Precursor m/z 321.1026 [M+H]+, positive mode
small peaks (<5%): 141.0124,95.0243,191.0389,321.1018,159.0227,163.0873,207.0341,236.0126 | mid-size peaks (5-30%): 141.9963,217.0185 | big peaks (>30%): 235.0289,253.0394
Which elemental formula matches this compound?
C14H16N4O3S
Fragment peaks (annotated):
253.0394 C9H9N4O3S+, 235.0289 C9H7N4O2S+, 217.0185 C9H5N4OS+, 141.9963 C5H4NO2S+, 141.0124 C5H5N2OS+, 95.0243 C4H3N2O+
Structure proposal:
O=C(O)c1csc(CNC(=O)c2ccnn2C2CCCC2)n1
Which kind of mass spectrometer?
Bruker timsTOF Pro 2
Energy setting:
20 eV
Collision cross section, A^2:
170.9
